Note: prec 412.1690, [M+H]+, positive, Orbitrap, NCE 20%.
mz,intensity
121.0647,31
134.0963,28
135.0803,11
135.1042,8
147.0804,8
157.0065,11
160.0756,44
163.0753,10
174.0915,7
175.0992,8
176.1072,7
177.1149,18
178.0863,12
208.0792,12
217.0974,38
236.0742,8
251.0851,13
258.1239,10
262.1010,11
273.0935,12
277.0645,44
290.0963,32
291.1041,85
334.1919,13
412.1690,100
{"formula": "C22H25N3O3S", "fragments": "262.1010 C13H16N3OS+; 251.0851 C12H15N2O2S+; 208.0792 C11H14NOS+; 177.1149 C11H15NO+; 160.0756 C10H10NO+; 157.0065 C5H5N2O2S+; 134.0963 C9H12N+; 121.0647 C8H9O+", "smiles": "c1cc(C)c(OCc2nnc(SCC(=O)Nc3c(C)cc(C)cc3C)o2)c(C)c1"}
